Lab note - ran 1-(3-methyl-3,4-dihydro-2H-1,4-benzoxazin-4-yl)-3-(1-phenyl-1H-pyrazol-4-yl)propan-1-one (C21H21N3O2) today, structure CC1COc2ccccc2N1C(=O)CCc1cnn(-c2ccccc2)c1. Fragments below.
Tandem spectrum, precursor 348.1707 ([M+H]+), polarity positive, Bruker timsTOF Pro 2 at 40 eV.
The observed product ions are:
>30%: 157.0765
5-30%: 120.0812, 150.0917, 199.0870
<5%: 128.0500, 130.0656, 171.0920
